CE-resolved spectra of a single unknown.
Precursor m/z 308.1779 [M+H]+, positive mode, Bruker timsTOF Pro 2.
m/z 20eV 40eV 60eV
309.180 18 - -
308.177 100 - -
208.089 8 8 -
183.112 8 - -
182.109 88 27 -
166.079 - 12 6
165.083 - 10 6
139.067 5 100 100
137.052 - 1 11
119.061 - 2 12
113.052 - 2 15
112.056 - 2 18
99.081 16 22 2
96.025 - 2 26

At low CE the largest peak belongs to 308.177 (C16H23FN3O2+); by high CE, 139.067 (C7H8FN2+) is largest.
fragments	182.109 C9H13FN3+, 166.079 C8H9FN3+, 139.067 C7H8FN2+, 137.052 C7H6FN2+, 119.061 C7H7N2+, 113.052 C5H6FN2+, 99.081 C6H11O+, 96.025 C5H3FN+
formula	C16H22FN3O2
smiles	CC1OCCCC1C(=O)N1CCN(c2ncccc2F)CC1
